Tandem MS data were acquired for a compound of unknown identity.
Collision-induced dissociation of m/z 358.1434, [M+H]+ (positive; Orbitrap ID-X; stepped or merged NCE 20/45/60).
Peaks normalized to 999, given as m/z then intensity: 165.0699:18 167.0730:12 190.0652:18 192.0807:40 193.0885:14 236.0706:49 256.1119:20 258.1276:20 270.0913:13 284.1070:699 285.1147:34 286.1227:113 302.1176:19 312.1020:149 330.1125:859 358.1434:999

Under [M+H]+, neutral M equals 358.1434 - 1.0073 = 357.1361 Da.
Against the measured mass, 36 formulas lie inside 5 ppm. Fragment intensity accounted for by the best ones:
C13H17F2N7O3 +0.1 ppm, 99%
C23H19NO3 -1.0 ppm, 100%
C14H21FN5O3P -1.3 ppm, 97%
Formula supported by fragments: C23H19NO3, -1.0 ppm, RDBE 15.
Can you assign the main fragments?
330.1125 C21H16NO3+, loss of ethylene (C2H4)
312.1020 C21H14NO2+, loss of ethanol (C2H6O)
286.1227 C20H16NO+, loss of C3H4O2
284.1070 C20H14NO+, loss of C3H6O2
236.0706 C15H10NO2+, loss of C8H10O
Bond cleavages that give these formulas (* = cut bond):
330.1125 *OC(=O)Cc1cc(-c2ccccc2O)nc2ccc3ccccc3c12
312.1020 *C(=O)Cc1cc(-c2ccccc2O)nc2ccc3ccccc3c12
286.1227 *Cc1cc(-c2ccccc2O)nc2ccc3ccccc3c12
284.1070 *Cc1cc(-c2ccccc2O)nc2ccc3ccccc3c12
Formula C23H19NO3 - structure CCOC(=O)Cc1cc(-c2ccccc2O)nc2ccc3ccccc3c12.
